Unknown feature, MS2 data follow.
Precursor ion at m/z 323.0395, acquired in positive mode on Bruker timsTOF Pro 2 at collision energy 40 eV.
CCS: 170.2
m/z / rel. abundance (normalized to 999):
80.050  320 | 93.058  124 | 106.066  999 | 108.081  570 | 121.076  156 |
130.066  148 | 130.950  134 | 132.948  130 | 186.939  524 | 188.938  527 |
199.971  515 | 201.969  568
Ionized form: [M+H]+. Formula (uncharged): C14H15BrN2O2. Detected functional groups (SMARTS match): amide; pyridine; furan; aryl bromide. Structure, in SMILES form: CN(C(=O)c1oc(Br)cc1C)C(C)c1cccnc1. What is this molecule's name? 5-bromo-N,3-dimethyl-N-[1-(pyridin-3-yl)ethyl]furan-2-carboxamide.
